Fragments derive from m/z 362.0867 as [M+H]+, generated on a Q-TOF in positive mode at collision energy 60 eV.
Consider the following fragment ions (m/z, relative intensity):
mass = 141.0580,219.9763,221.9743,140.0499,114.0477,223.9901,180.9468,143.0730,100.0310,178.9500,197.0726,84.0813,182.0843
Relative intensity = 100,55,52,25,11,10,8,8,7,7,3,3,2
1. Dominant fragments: 219.9763 C10H7BrN+; 143.0730 C10H9N+; 141.0580 C10H7N+; 140.0499 C10H6N+
2. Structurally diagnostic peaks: 84.0813 = tetrahydropyridinium (piperidine type)
3. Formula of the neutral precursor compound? C17H20BrN3O
4. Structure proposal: CNC1CCCN(C(=O)c2cc(C)nc3ccc(Br)cc23)C1
